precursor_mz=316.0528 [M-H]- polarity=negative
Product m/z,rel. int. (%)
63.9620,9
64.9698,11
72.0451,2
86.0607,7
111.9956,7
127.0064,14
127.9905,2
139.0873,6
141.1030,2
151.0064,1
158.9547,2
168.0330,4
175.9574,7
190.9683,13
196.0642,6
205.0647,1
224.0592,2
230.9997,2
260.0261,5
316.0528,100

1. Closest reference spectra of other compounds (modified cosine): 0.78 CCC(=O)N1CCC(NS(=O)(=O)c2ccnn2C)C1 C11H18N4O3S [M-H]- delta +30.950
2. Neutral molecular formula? C12H16ClN3O3S
3. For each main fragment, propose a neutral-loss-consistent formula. 190.9683 C5H4ClN2O2S-, 64.9698 HO2S-, 63.9620 O2S-
4. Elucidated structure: c1(S(=O)(=O)NC2CCN(C(=O)CC)C2)cncc(Cl)c1
5. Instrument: Orbitrap ID-X
6. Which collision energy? stepped or merged NCE 20/45/60
